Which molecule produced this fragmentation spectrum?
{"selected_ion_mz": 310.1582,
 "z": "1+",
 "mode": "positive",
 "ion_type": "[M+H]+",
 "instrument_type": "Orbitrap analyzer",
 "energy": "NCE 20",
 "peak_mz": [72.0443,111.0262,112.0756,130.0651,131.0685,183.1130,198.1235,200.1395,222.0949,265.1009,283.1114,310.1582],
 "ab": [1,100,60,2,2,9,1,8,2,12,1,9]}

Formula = C15H23N3O2S
Smiles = Cc1ccc(CNC(=O)C2CCN(C(=O)N(C)C)CC2)s1
